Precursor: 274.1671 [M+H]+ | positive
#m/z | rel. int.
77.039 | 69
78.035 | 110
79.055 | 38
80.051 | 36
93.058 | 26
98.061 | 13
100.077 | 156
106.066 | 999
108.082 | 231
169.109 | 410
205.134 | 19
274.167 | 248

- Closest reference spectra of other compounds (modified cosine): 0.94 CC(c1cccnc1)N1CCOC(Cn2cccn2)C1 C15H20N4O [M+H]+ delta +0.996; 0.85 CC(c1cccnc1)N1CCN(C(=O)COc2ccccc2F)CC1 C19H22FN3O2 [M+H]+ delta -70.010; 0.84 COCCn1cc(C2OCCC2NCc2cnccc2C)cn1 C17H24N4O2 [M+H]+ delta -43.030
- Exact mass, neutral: 273.1590
- Candidate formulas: C6H21ClFN9 (+2.1 ppm), C14H19N5O (+3.2 ppm), C13H24ClN3O (-3.5 ppm), C14H27NS2 (+4.9 ppm), C13H23NO5 (+8.1 ppm); 10 CHNOPSFCl formulas within 10 ppm
- Identify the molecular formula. C14H19N5O
- Annotated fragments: 169.109 C7H13N4O+; 108.082 C7H10N+; 106.066 C7H8N+; 100.077 C5H10NO+; 78.035 C5H4N+
- Write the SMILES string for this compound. CC(c1cccnc1)N1CCOC(Cn2ccnn2)C1
- Instrument: Bruker timsTOF Pro 2
- CE: 20/40/60 eV combined
- CCS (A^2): 155.9
